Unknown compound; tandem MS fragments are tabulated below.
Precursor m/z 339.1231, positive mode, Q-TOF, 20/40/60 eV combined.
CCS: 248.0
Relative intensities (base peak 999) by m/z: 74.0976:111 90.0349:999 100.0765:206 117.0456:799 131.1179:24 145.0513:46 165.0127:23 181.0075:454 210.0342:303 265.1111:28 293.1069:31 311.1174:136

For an [M+H]+ ion, the uncharged species has mass 339.1231 - 1.0073 = 338.1158 Da.
Within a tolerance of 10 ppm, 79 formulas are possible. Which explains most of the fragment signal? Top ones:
C13H18N6O3S -0.8 ppm, 100%
C11H12F2N10O -1.6 ppm, 100%
C10H19FN6O4S -4.2 ppm, 99%
Spectrum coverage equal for C13H18N6O3S and C11H12F2N10O. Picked C13H18N6O3S, -0.8 ppm, RDBE 8.
Explained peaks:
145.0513 C7H5N4+, loss of C6H14N2O3S
100.0765 C5H10NO+, loss of C8H9N5O2S
74.0976 C4H12N+, loss of C9H7N5O3S
Structure: c1ccc(S(=O)(=O)NCC(=O)N(CC)CC)cc1-n1cnnn1 (C13H18N6O3S).
